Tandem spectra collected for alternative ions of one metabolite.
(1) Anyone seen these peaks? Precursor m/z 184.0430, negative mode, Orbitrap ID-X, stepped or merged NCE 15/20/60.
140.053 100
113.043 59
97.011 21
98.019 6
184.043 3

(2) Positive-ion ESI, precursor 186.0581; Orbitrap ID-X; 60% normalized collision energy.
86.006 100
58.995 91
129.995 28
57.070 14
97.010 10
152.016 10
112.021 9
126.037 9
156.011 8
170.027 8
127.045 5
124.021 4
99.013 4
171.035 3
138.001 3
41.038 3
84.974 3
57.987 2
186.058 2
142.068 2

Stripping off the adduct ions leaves 185.0503 from 184.0430 as [M-H]-, 185.0508 from 186.0581 as [M+H]+.
formula: C8H11NO2S
fragments: from the [M+H]+ precursor, 152.016 C7H6NOS+, 129.995 C4H4NO2S+, 112.021 C5H6NS+, 86.006 C3H4NS+, 57.070 C4H9+
smiles: CC(C)(C)c1ncsc1C(=O)O
